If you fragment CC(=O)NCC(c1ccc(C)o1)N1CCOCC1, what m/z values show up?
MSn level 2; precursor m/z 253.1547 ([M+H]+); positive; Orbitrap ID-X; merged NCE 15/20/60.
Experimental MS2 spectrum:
{43.0178, 7.7}, {79.0539, 12.0}, {81.0332, 23.4}, {82.0648, 30.5}, {96.0805, 5.2},
{106.0648, 13.0}, {124.0755, 63.2}, {166.0862, 100.0}
